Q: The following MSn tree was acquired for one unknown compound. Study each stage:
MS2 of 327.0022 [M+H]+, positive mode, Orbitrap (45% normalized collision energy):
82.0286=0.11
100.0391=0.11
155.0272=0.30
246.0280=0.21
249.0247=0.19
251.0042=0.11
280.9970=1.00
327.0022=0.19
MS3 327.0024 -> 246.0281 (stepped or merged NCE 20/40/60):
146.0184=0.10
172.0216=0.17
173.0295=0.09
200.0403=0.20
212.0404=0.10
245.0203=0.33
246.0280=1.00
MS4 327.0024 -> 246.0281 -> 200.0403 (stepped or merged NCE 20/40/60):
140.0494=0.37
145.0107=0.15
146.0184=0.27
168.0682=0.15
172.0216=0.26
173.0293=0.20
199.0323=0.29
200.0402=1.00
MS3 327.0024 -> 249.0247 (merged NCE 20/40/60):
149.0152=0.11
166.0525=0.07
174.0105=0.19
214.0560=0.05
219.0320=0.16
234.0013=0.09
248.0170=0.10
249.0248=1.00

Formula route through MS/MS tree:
C13H12ClN2O2S2+ -(CH2ClO2)-> C12H10N2S2+ -(CH2S)-> C11H8N2S+
FORMULA	C13H11ClN2O2S2
SMILES	CSc1ncc(CC(=O)O)c(Sc2ccc(Cl)cc2)n1
